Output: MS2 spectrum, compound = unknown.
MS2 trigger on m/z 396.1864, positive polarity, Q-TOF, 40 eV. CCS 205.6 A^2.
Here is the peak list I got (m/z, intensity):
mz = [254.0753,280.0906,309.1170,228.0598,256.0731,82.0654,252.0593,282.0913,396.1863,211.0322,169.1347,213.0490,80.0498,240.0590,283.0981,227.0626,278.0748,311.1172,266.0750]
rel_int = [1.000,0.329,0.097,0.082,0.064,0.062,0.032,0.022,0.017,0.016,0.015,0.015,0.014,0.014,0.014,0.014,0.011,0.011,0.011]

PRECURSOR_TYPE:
[M+H]+
Composition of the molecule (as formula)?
C21H25N5OS
Translate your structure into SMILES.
c1(-c2cc3c(N4CCN(CC(=O)NC(C)C)CC4)ncnc3s2)ccccc1
